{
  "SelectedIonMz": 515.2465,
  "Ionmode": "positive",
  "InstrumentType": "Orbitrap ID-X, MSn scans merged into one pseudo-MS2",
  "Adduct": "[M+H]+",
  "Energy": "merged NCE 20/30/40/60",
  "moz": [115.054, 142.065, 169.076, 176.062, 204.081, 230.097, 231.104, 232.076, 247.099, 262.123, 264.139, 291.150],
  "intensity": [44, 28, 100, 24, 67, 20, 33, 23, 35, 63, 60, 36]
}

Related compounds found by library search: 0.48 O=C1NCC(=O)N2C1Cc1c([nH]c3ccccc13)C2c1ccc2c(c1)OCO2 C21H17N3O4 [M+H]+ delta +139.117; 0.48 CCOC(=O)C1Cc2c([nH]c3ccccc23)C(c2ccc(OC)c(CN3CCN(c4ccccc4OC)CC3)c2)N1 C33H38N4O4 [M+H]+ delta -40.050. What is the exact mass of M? 514.2380. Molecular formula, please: C30H31FN4O3. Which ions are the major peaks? 264.139 C18H18NO+, 262.123 C18H16NO+, 204.081 C15H10N+, 169.076 C11H9N2+, 115.054 C9H7+. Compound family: Alkaloids and derivatives > Harmala alkaloids. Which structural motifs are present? carboxylic acid; methoxy; secondary amine; tertiary amine; aniline nitrogen; benzene ring; indole. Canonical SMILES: c1cc(C2NC(C(=O)O)Cc3c2[nH]c2ccccc32)cc(CN2CCN(c3ccccc3F)CC2)c1OC. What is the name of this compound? trans-Ned 19.
